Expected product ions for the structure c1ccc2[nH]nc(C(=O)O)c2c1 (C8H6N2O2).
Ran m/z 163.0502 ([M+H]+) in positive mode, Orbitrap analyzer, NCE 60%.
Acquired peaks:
• 63.023=0.22
• 81.034=0.18
• 89.039=0.17
• 90.034=1.00
• 108.045=0.06
• 117.045=0.15 C7H5N2+
• 145.040=0.08 C8H5N2O+
• 163.051=0.09 C8H7N2O2+
